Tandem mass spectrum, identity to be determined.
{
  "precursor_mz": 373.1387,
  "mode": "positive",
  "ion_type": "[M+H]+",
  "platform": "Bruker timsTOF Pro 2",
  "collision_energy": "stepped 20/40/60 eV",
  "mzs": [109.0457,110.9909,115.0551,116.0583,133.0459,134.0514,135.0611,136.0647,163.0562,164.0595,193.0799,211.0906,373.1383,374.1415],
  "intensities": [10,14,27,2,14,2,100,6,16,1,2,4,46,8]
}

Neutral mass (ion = [M+H]+): 373.1387 - 1.0073 = 372.1314 Da.
Mass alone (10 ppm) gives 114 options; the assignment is C20H21FN2O2S, error +1.7 ppm, RDBE 11.
Explaining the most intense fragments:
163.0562 C10H8FO+, loss of C10H14N2OS
135.0611 C9H8F+, loss of C11H14N2O2S
133.0459 C9H6F+, loss of C11H16N2O2S
109.0457 C7H6F+, loss of C13H16N2O2S; fluorobenzyl
The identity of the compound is C1(C(=O)N2CCCN(C(=O)c3ccsc3)CC2)(c2ccc(F)cc2)CC1, formula C20H21FN2O2S.
